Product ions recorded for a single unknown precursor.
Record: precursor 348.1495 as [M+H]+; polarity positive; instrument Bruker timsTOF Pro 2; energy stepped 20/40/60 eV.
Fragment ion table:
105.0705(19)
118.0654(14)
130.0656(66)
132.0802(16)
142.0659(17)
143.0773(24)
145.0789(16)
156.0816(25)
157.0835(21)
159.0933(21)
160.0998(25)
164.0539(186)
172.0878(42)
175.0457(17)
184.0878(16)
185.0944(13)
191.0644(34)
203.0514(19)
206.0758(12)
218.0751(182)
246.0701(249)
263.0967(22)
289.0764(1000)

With [M+H]+ as the ion type, we get M = 348.1495 - 1.0073 = 347.1422.
65 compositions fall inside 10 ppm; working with C16H21N5O2S (+1.8 ppm; RDBE 9).
Reading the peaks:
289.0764 C13H13N4O2S+, loss of C3H9N
246.0701 C12H12N3OS+, loss of C4H10N2O
218.0751 C11H12N3S+, loss of C5H10N2O2
172.0878 C10H10N3+, loss of C6H12N2O2S
Annotation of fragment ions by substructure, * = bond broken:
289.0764 *C(=O)NC(=O)CSc1nncn1-c1ccc(C)cc1C
246.0701 *C(=O)CSc1nncn1-c1ccc(C)cc1C
218.0751 *CSc1nncn1-c1ccc(C)cc1C
172.0878 *c1nncn1-c1ccc(C)cc1C
This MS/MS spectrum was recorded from CCCNC(=O)NC(=O)CSc1nncn1-c1ccc(C)cc1C, which has the formula C16H21N5O2S.
